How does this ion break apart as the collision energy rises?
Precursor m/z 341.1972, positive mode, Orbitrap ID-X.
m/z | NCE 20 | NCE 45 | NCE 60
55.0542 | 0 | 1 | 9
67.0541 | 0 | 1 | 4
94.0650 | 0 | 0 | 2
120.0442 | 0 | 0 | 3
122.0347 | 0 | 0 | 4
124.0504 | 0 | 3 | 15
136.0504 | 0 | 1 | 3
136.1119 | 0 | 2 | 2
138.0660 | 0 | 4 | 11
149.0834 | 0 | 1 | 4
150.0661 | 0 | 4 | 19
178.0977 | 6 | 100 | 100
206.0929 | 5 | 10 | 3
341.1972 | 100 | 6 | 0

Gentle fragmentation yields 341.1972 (C19H25N4O2+) as the main ion, while stronger fragmentation makes 178.0977 (C9H12N3O+) the main ion.
Adduct: [M+H]+. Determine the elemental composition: C19H24N4O2. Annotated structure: O=c1cc(N2CCCC(C(=O)Nc3cccc(C(C)C)c3)C2)cn[nH]1. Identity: 1-(6-OXO-1,6-DIHYDROPYRIDAZIN-4-YL)-N-[3-(PROPAN-2-YL)PHENYL]PIPERIDINE-3-CARBOXAMIDE.
